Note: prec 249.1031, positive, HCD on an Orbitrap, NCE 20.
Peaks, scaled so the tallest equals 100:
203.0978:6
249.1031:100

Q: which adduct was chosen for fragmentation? [M+H]+
Elemental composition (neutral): C13H13FN2O2
Output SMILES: c1cc(F)ccc1-n1nc(C)c(CC(=O)O)c1C
